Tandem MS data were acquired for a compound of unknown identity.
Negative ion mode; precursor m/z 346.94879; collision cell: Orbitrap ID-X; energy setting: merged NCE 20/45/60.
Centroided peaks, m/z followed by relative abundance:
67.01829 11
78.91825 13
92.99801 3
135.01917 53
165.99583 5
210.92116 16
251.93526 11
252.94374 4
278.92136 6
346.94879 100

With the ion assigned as [M-H]-, the free molecule has mass 346.94879 + 1.0073 = 347.9561.
Allowing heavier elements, C14H9BrN2O2S fits at -2.1 ppm (RDBE 11).
Explaining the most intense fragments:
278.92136 C10H4BrN2OS-, loss of C4H4O
252.94374 C9H6BrN2S-, loss of C5H2O2
251.93526 C9H5BrN2S-, loss of C5H3O2
78.91825 Br-, loss of C14H8N2O2S; bromide
67.01829 C4H3O-, loss of C10H5BrN2OS
Fragment-to-structure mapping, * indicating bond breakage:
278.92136 *C(=O)Nc1nc(-c2ccc(Br)cc2)cs1
252.94374 *Nc1nc(-c2ccc(Br)cc2)cs1
251.93526 *Nc1nc(-c2ccc(Br)cc2)cs1
67.01829 *c1ccco1
The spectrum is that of N-[4-(4-bromophenyl)-1,3-thiazol-2-yl]-2-furamide, C14H9BrN2O2S, SMILES O=C(Nc1nc(-c2ccc(Br)cc2)cs1)c1ccco1.
